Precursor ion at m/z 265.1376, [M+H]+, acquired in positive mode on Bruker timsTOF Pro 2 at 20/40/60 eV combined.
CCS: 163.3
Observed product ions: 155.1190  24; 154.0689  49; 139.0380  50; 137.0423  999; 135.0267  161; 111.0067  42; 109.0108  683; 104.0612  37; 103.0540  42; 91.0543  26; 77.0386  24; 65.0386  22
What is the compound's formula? C14H20N2OS
Top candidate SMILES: O=C(NCCSc1ccccc1)NC1CCCC1
